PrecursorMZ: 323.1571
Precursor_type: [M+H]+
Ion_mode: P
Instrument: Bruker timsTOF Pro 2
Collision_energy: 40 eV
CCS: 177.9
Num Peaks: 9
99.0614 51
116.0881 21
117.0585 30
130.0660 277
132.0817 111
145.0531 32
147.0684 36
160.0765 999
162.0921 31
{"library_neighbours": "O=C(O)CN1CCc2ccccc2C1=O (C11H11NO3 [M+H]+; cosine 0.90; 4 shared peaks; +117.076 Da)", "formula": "C17H20F2N2O2", "precursor_ion": "C17H21F2N2O2+", "rdbe": "8", "smiles": "c1(CC(=O)NC2CCC(F)(F)CC2)c[nH]c2cccc(OC)c12"}
